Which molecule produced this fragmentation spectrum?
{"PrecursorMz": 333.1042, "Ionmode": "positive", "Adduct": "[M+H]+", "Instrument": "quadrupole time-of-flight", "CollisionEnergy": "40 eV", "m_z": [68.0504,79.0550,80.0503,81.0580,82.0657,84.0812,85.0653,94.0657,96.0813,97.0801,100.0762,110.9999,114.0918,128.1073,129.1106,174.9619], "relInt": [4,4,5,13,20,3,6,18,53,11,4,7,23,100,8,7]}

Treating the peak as [M+H]+ leaves a neutral of 333.1042 - 1.0073 = 332.0969 Da.
83 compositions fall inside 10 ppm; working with C14H21ClN2O3S (+2.4 ppm; RDBE 5).
Annotated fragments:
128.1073 C7H14NO+, loss of C7H8ClNO2S
114.0918 C6H12NO+, loss of C8H10ClNO2S
96.0813 C6H10N+, loss of C8H12ClNO3S
94.0657 C6H8N+, loss of C8H14ClNO3S
82.0657 C5H8N+, loss of C9H14ClNO3S
Interpreted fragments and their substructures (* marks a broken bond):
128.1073 *CC1CC(OC)CN1C
114.0918 *C1CC(OC)CN1C
96.0813 *CC1CC(*)CN1C
94.0657 *CC1CC(*)CN1C
So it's COC1CC(CN(C)S(=O)(=O)c2cccc(Cl)c2)N(C)C1, which fits C14H21ClN2O3S.
